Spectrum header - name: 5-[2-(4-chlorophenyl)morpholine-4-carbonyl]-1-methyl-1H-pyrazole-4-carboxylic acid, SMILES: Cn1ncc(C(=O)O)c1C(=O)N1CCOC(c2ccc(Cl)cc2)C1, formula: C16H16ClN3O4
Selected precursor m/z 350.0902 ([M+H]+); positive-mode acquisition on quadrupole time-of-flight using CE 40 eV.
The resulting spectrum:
**HIGH [above 30% of base peak]** 207.065 192.076 178.061 153.030 145.089 137.035 125.015 109.040
**MID [5-30%]** 148.051 130.066
Ion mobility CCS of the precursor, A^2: 178.2
